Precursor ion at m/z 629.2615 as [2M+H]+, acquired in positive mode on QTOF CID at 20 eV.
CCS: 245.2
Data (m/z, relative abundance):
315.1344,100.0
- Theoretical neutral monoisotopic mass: 314.1267
- State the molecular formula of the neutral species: C17H18N2O4
- Can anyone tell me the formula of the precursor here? C34H37N4O8+
